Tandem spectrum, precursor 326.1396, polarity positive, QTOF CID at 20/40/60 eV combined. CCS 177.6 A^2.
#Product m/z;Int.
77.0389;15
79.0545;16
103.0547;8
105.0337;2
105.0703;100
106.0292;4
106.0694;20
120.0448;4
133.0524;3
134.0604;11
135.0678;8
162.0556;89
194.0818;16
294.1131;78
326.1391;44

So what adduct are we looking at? [M+H]+
Give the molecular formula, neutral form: C19H19NO4
Propose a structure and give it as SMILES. COC(=O)c1cccc2c1OCCN2C(=O)Cc1ccccc1C
